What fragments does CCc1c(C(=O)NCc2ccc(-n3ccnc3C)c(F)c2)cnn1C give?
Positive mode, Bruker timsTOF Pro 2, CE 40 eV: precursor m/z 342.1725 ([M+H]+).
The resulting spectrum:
High (30-100%): 342.1735 / 204.0937 / 148.0562 / 190.0906 | Mid (5-30%): 232.0887 / 137.0715 / 189.0832 | Low (0-5%): 162.0720
CCS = 192.8
